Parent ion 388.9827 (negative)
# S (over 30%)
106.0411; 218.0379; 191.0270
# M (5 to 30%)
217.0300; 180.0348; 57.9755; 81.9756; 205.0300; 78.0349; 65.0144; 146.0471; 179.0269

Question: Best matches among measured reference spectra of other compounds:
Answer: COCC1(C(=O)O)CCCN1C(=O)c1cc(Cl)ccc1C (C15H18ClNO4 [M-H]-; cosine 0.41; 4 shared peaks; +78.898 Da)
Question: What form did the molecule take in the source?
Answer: [M-H]-
Question: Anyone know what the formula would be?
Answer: C14H11BrN6OS
Question: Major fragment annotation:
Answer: 218.0379 C8H6N6S-; 217.0300 C8H5N6S-; 205.0300 C7H5N6S-; 65.0144 C3HN2-
Question: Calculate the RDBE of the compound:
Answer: 12
Question: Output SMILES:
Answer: Cc1cc(-c2nnc3sc(COc4ccc(Br)cc4)nn23)n[nH]1
Question: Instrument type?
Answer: Orbitrap ID-X, MSn scans merged into one pseudo-MS2
Question: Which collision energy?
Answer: merged NCE 15/20/40/60
